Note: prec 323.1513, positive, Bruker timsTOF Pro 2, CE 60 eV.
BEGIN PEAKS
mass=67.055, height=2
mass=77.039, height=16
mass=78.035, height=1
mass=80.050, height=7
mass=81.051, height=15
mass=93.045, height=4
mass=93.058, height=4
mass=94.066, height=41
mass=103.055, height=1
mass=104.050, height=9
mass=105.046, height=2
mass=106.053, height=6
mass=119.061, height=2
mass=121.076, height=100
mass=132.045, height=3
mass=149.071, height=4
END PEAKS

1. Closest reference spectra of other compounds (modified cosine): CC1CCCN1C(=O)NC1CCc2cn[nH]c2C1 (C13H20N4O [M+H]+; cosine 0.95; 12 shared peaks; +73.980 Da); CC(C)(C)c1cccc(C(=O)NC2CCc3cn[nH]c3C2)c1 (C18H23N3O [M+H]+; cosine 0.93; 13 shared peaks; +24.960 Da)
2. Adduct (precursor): [M+H]+
3. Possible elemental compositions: C10H20ClFN8O (+2.4 ppm), C14H26O6S (-3.1 ppm), C18H18N4O2 (+3.3 ppm), C11H15FN10O (+8.0 ppm); 37 CHNOPSFCl formulas within 10 ppm
4. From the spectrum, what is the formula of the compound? C18H18N4O2
5. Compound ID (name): 4-{[1-(4,5,6,7-tetrahydro-1H-indazole-7-carbonyl)azetidin-3-yl]oxy}benzonitrile
6. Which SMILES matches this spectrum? N#Cc1ccc(OC2CN(C(=O)C3CCCc4cn[nH]c43)C2)cc1
